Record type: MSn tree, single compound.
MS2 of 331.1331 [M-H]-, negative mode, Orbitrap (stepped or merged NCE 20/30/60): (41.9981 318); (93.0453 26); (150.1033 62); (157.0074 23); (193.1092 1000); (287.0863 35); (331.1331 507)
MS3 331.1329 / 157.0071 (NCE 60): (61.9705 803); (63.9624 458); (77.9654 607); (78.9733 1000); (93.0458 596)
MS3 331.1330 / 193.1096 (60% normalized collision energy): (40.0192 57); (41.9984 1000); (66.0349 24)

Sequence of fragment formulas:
C17H20ClN4O-, minus C8H7Cl gives C9H13N4O-
1. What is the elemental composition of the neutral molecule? C17H21ClN4O
2. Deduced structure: c1(Cl)ccc(CCNC(=O)c2cc(C3CCCN3C)[nH]n2)cc1
